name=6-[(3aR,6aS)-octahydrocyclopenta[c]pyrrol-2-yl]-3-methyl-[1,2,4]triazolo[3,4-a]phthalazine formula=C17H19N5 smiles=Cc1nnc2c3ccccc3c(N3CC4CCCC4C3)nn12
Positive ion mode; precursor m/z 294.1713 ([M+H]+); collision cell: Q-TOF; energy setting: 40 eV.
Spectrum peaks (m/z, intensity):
  m/z 77.039 abundance 16 label C6H5+
  m/z 79.054 abundance 15 label C6H7+
  m/z 81.070 abundance 37 label C6H9+
  m/z 91.055 abundance 13 label C7H7+
  m/z 95.086 abundance 24 label C7H11+
  m/z 110.097 abundance 27 label C7H12N+
  m/z 116.050 abundance 21
  m/z 131.061 abundance 28
  m/z 143.061 abundance 19
  m/z 144.058 abundance 14
  m/z 181.077 abundance 18
  m/z 185.082 abundance 63 label C10H9N4+
  m/z 212.094 abundance 32 label C11H10N5+
  m/z 223.123 abundance 25
  m/z 225.139 abundance 86
  m/z 294.172 abundance 100 label C17H20N5+
Collision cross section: 170.3
